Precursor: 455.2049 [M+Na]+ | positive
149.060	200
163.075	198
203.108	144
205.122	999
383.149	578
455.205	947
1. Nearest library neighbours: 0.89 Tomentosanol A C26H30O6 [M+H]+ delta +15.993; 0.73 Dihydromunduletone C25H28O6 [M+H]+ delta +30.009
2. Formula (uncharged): C24H32O7
3. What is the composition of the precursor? C24H32NaO7+
4. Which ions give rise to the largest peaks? 383.149 C22H23O6+; 205.122 C13H17O2+; 149.060 C9H9O2+
5. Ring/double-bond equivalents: 9
6. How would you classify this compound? Hydrolyzable tannins
7. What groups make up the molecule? alcohol; methoxy; benzene ring
8. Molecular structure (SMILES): c1(OC)c(OC)cc2c(c1OC)-c1c(cc(OC)c(OC)c1OC)CC(C)C(C)(O)C2
9. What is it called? Schisandrin
10. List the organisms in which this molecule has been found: Schisandra chinensis, Schisandra rubriflora, Schisandra sphenanthera, Trigonella foenum-graecum, among others
11. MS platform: Orbitrap ID-X
12. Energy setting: NCE 20/30/60 merged
